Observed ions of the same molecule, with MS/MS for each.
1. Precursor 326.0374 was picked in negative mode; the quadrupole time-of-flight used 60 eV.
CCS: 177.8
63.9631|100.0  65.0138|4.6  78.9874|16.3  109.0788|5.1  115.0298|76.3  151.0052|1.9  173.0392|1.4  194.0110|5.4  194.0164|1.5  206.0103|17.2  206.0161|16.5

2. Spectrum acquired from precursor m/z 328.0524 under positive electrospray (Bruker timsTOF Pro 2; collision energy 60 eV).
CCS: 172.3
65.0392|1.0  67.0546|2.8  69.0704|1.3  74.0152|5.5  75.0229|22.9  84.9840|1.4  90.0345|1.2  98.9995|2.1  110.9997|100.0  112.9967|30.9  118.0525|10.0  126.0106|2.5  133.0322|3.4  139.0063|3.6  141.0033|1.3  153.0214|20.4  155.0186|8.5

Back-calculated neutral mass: 327.0447 from 326.0374 as [M-H]-; 327.0451 from 328.0524 as [M+H]+.
{"formula": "C13H14ClN3O3S", "fragments": "from the [M-H]- precursor, 194.0110 C8H5ClN3O-; 115.0298 C7H3N2-; 78.9874 CH3O2S-; 63.9631 O2S-", "smiles": "c1(-c2noc(NCC3CCS(=O)(=O)C3)n2)cccc(Cl)c1"}
